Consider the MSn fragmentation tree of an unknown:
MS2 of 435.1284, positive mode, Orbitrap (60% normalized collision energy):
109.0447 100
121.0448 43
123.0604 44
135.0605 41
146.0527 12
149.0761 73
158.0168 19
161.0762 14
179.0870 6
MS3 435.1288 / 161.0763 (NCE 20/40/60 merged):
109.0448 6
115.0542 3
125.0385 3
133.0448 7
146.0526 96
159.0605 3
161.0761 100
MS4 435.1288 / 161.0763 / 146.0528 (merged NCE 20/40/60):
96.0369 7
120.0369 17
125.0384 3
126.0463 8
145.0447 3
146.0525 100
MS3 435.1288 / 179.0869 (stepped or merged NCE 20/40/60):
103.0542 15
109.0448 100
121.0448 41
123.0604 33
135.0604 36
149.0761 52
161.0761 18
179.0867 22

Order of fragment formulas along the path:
C22H22ClF2N2O3+, minus C11H12ClFN2O3 gives C11H10F+, minus CH3 gives C10H7F+
C22H22ClF2N2O3+, minus C11H10ClFN2O2 gives C11H12FO+
Adduct	[M+H]+
Formula	C22H21ClF2N2O3
Smiles	O=C1C(NC(=O)C2(c3ccc(F)cc3)CCOCC2)CCN1c1ccc(Cl)c(F)c1
